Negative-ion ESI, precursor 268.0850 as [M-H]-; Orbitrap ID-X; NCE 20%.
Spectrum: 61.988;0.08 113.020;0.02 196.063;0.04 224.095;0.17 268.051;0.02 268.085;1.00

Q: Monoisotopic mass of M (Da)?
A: 269.0931
Q: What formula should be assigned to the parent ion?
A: C12H15ClN3O2-
Q: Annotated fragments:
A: 224.095 C11H15ClN3-
Q: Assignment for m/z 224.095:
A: C11H15ClN3-
Q: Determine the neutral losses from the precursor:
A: CO2 (carbon dioxide) to 224.095
Q: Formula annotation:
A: C12H16ClN3O2
Q: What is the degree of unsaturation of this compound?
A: 6
Q: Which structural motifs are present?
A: carboxylic acid; tertiary amine; pyridine; piperazine; aryl chloride
Q: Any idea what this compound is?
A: 2-[4-(5-chloropyridin-2-yl)piperazin-1-yl]propanoic acid
Q: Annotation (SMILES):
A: CC(C(=O)O)N1CCN(c2ccc(Cl)cn2)CC1
